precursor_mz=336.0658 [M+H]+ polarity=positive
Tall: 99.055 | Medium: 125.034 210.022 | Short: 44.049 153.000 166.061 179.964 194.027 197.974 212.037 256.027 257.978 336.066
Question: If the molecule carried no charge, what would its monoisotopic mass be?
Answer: 335.0576
Question: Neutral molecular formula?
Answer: C14H13N3O5S
Question: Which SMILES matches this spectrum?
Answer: Cc1cc(NC(=O)C2=C(O)c3ccccc3S(=O)(=O)N2C)no1
Question: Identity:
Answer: isoxicam
Question: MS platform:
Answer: Orbitrap ID-X
Question: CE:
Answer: NCE 20%
